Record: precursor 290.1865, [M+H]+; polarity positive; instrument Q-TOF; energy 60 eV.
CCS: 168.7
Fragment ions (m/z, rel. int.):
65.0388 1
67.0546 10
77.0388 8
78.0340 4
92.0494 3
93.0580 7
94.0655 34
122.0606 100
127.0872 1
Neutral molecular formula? C16H23N3O2
Which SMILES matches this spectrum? c1cc(C)n(C)c1C(=O)N1CCC(NC(=O)C2CC2)CC1
Which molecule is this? N-[1-(1,5-dimethyl-1H-pyrrole-2-carbonyl)piperidin-4-yl]cyclopropanecarboxamide
